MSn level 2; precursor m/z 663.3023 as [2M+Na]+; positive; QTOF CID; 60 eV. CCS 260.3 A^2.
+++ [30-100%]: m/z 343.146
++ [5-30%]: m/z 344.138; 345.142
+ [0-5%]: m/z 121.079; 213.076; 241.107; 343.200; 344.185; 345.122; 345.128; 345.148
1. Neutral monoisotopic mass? 320.1558
2. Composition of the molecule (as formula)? C17H24N2O2S
3. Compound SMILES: O=C(NCC1CCCO1)C(c1ccccc1)N1CCSCC1
